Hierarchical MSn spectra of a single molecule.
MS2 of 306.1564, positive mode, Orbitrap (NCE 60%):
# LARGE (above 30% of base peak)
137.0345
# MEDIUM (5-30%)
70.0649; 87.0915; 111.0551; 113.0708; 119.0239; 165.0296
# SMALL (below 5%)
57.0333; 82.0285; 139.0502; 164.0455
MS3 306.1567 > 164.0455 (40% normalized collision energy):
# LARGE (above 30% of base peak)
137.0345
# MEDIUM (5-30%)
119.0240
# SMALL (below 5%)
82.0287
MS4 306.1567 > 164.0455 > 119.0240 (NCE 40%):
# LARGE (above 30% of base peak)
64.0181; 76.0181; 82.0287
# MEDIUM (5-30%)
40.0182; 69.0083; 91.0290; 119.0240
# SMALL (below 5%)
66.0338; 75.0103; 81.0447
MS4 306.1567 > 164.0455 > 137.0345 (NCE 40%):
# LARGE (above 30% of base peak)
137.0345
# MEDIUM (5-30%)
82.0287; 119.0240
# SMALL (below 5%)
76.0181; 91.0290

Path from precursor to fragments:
C14H20N5O3+ -(C7H14N2O)-> C7H6N3O2+ -(CH3NO)-> C6H3N2O+
C14H20N5O3+ -(C7H14N2O)-> C7H6N3O2+ -(CHN)-> C6H5N2O2+
Selected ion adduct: [M+H]+
What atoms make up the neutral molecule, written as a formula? C14H19N5O3
Proposed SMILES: CCC(=O)N1CCC(NC(=O)Nc2ccc(C(N)=O)nc2)C1
